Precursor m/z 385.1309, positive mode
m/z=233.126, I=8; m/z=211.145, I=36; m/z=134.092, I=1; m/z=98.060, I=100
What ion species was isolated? [M+Na]+. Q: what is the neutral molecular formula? C17H22N4O3S. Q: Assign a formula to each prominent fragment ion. 233.126 C11H18N2NaO2+, 211.145 C11H19N2O2+, 98.060 C5H8NO+. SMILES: O=C(CN1CCOCC1c1nc(-c2cccs2)no1)NCC1CCC1. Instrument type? Bruker timsTOF Pro 2. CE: 40 eV. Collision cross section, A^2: 194.1.
